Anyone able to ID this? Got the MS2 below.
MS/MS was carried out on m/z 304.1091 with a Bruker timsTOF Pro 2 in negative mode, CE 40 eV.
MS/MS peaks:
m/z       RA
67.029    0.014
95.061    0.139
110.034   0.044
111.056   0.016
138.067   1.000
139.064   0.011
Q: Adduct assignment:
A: [M-H]-
Q: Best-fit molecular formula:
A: C15H16FN3O3
Q: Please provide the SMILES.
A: CCn1cc(C(=O)NCC(C(=O)O)c2ccc(F)cc2)cn1
